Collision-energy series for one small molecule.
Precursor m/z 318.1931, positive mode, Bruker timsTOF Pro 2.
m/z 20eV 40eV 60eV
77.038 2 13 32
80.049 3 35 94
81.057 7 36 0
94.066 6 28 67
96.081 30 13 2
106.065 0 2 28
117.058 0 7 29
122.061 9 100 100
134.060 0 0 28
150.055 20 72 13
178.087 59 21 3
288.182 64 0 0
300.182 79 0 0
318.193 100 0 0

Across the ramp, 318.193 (C16H24N5O2+) is the base peak at the low end and 122.061 (C7H8NO+) at the high end.
Fragmented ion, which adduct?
[M+H]+
Exercise: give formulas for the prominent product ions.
300.182 C16H22N5O+, 288.182 C15H22N5O+, 178.087 C10H12NO2+, 150.055 C8H8NO2+, 134.060 C8H8NO+, 122.061 C7H8NO+, 117.058 C8H7N+, 106.065 C7H8N+
Chemical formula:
C16H23N5O2
Resolved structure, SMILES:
COc1ccc(C2OCCC2NCc2cn(C(C)C)nn2)cn1
Which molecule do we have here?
(2R,3S)-2-(6-methoxypyridin-3-yl)-N-{[1-(propan-2-yl)-1H-1,2,3-triazol-4-yl]methyl}oxolan-3-amine
